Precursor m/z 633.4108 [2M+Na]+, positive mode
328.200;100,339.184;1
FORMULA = C17H27N3O2
FRAGMENTS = 328.200 C17H27N3NaO2+
INSTRUMENT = Bruker timsTOF Pro 2
COLLISION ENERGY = 20/40/60 eV combined
CCS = 236.7
